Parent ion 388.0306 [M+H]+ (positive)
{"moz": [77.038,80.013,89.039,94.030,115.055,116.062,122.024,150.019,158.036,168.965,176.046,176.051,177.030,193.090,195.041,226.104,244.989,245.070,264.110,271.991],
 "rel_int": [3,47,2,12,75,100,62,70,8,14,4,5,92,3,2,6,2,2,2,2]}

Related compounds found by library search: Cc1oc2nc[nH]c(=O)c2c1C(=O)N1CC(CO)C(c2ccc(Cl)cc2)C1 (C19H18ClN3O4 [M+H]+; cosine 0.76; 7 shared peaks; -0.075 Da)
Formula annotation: C17H14BrN3O3
Which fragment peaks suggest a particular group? 77.038 = phenyl
Structure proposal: Cc1oc2nc[nH]c(=O)c2c1C(=O)NC1CC1c1ccc(Br)cc1
Instrument: Bruker timsTOF Pro 2
CE: 60 eV
Collision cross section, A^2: 187.7
